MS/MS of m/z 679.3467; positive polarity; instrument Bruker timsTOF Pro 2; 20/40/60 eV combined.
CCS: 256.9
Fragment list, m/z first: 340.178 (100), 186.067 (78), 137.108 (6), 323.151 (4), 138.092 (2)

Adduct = [2M+H]+
Formula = C18H21N5O2
Smiles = Cc1cc(-n2cncn2)ccc1C(=O)NC1CCC(=O)NC1C1CC1
